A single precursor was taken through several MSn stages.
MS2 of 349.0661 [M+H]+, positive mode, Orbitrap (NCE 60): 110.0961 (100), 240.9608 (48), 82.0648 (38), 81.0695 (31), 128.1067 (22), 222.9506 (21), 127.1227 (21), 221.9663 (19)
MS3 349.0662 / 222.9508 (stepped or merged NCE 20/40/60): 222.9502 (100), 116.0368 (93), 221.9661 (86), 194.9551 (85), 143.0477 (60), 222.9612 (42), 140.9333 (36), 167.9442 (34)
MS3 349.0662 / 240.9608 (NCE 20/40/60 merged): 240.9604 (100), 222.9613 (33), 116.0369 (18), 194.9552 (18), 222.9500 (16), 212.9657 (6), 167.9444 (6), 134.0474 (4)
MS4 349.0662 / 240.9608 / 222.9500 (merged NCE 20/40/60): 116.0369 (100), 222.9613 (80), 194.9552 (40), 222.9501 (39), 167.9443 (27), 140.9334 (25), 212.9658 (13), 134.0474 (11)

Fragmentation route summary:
C15H18BrN4O+, minus C7H14N2 gives C8H4BrN2O+
1. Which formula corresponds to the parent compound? C15H17BrN4O
2. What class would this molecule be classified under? Benzene and substituted derivatives / Benzoic acids and derivatives
3. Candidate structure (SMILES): O=C(NC1CN2CCC1CC2)c1cc(Br)cc2[nH]cnc12
